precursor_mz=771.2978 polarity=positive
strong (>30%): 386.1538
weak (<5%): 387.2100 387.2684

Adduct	[2M+H]+
Formula	C20H23N3O3S
Instrument	Bruker timsTOF Pro 2
Collision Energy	20 eV
Ccs	270.0
